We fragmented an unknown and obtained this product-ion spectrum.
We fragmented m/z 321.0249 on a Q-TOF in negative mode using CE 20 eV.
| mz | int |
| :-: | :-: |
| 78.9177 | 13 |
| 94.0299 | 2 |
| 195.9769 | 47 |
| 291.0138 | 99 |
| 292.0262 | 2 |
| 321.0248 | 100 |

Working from [M-H]-: M = 321.0249 + 1.0073 = 322.0322 Da.
Elemental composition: C14H15BrN2O2, +1.5 ppm, RDBE 8.
Product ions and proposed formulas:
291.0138 C13H12BrN2O-, loss of formaldehyde (CH2O)
195.9769 C8H7BrN-, loss of C6H7NO2
78.9177 Br-, loss of C14H14N2O2; bromide
Each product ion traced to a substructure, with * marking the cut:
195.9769 *c1cc(Br)cnc1C1CC1
The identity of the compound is c1(C2CC2)ncc(Br)cc1C(=O)NC1C2COCC21, formula C14H15BrN2O2.
